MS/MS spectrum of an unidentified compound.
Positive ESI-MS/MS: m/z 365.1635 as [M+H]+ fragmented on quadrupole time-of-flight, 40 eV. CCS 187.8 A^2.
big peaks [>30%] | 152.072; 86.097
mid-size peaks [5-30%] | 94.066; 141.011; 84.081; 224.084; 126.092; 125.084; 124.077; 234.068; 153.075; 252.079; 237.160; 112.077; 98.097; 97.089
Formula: C19H25ClN2O3. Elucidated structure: O=C(COc1ccc(Cl)cc1)N1CCC(C(=O)N2CCCCC2)CC1.
